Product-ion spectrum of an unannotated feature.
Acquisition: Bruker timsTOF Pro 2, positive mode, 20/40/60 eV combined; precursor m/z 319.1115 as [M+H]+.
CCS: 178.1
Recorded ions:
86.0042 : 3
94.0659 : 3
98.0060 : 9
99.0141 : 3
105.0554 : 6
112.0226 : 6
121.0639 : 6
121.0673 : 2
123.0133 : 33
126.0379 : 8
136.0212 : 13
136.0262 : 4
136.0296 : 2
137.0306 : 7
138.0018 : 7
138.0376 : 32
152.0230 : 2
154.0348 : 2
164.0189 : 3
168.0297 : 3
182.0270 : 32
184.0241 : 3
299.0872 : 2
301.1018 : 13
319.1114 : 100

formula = C16H18N2O3S
smiles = O=C(NCCc1cccc(O)c1)c1cnc(C2CCCO2)s1
